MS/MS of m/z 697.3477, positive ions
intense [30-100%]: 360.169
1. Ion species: [2M+Na]+
2. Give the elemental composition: C20H23N3O2
3. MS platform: Bruker timsTOF Pro 2
4. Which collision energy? 20/40/60 eV combined
5. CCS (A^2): 264.7
